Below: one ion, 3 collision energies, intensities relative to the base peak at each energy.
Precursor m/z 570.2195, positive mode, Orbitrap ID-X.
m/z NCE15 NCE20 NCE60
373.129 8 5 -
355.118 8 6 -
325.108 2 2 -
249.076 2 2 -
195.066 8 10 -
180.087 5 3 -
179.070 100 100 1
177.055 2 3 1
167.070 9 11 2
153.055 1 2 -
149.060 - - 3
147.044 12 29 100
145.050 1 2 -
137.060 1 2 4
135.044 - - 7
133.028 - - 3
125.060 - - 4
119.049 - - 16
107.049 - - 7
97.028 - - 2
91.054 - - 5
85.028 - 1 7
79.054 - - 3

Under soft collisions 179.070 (C10H11O3+) leads; under hard collisions 147.044 (C9H7O2+) leads.
{"adduct": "[M+NH4]+", "fragments": "195.066 C10H11O4+, 179.070 C10H11O3+, 167.070 C9H11O3+, 147.044 C9H7O2+, 119.049 C8H7O+", "formula": "C26H32O13", "smiles": "COc1cc(C2OCC3(O)C(c4ccc(OC5OC(CO)C(O)C(O)C5O)c(OC)c4)OCC23O)ccc1O", "name": "Prinsepiol-4-O-Beta-D-Glucopyranoside", "main_genus": "Valeriana"}
